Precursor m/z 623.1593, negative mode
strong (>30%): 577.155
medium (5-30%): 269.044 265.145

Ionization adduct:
[M+HCOO]-
Monoisotopic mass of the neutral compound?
578.1636
Formula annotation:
C27H30O14
Q: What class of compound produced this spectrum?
Phenylpropanoids and polyketides > Flavonoids > Flavonoid glycosides
Structure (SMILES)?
CC1OC(Oc2ccc(-c3cc(=O)c4c(O)cc(OC5OC(CO)C(O)C(O)C5O)cc4o3)cc2)C(O)C(O)C1O
Instrument:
Orbitrap ID-X
Energy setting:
20% (normalized)
